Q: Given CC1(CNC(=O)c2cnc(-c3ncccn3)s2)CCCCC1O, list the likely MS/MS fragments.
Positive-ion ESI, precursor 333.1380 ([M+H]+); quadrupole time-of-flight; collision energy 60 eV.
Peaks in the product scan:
strong (>30%): 120.056 164.028 [C7H6N3S+]
medium (5-30%): 79.029 [C4H3N2+] 93.045 106.040 137.017 [C6H5N2S+] 162.012 [C7H4N3S+] 163.020
Collision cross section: 181.8
